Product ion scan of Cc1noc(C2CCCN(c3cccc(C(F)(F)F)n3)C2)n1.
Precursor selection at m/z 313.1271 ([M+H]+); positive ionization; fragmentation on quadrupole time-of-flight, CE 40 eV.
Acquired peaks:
strong (>30%): 151.087 175.048 189.064 201.064 229.095
medium (5-30%): 67.054 94.065 125.071 146.021 155.042 169.058 181.057 209.088 227.079 239.080 255.074
